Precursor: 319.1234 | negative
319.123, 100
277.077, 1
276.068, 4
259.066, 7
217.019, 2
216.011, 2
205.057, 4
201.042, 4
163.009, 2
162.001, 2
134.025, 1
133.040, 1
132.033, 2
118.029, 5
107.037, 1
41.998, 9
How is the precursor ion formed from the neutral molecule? [M-H]-
Formulas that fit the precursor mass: C15H20N4O2S (-0.1 ppm), C10H21ClN8S (+2.6 ppm), C10H23F3N4S2 (-3.0 ppm); 23 CHNOPSFCl formulas within 5 ppm
Proposed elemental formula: C15H20N4O2S
Give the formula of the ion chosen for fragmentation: C15H19N4O2S-
Are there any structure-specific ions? 41.998 = cyanate
Functional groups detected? aniline nitrogen; thioether; benzene ring
Give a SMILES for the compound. CCCSc1n[nH]c(=O)nc1Nc1ccccc1OC(C)C
Instrument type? Orbitrap ID-X
Collision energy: stepped or merged NCE 20/45/60
